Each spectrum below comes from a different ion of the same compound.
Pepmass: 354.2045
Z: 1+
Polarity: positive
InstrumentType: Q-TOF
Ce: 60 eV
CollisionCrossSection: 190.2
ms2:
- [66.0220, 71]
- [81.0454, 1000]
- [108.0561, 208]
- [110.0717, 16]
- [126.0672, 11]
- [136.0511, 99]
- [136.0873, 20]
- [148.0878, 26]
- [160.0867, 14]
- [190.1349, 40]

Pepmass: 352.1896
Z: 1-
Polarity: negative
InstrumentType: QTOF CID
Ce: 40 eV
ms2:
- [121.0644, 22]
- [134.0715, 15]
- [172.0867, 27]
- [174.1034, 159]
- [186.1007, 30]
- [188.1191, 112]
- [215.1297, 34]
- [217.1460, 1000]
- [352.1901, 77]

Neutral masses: 353.1972 from 354.2045 as [M+H]+; 353.1969 from 352.1896 as [M-H]-.
1. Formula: C18H23N7O
2. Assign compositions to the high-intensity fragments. from the [M-H]- precursor, 217.1460 C12H17N4-, 215.1297 C12H15N4-, 188.1191 C11H14N3-, 174.1034 C10H12N3-
3. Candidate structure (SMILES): C1CC1C1CN(C(=O)c2cnc(NC)cn2)CC1c1nc(C2CC2)n[nH]1
